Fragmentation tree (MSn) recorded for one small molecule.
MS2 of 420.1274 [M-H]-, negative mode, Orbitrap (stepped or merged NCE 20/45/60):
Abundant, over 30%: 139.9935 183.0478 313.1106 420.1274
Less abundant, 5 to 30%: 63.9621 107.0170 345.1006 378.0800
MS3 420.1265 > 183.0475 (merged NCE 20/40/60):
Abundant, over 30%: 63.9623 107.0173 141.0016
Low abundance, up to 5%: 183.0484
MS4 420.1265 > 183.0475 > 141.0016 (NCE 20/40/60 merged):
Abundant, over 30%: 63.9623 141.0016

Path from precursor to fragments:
C24H22NO4S- -(C15H11NO2)-> C9H11O2S- -(C3H6)-> C6H5O2S-
1. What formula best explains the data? C24H23NO4S
2. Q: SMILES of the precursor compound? Cc1ccc(NC(=O)c2ccc(S(=O)(=O)C(C)C)cc2)c(C(=O)c2ccccc2)c1
